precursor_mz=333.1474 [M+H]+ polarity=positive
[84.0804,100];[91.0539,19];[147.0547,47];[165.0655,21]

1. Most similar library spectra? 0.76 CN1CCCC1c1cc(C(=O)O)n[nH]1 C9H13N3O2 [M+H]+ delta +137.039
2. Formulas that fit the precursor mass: C17H20F4O2 (+0.5 ppm), C17H21ClN4O (-0.8 ppm), C20H22F2S (-2.7 ppm), C14H21F5O3 (-2.9 ppm), C18H16N6O (+4.7 ppm); 29 CHNOPSFCl formulas within 5 ppm
3. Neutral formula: C17H21ClN4O
4. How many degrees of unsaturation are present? 9
5. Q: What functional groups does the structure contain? amide; tertiary amine; benzene ring; pyrrolidine; pyrazole; aryl chloride
6. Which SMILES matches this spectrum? CN1CCCC1c1cc(C(=O)NCCc2ccc(Cl)cc2)n[nH]1
7. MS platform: Orbitrap ID-X
8. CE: NCE 60%
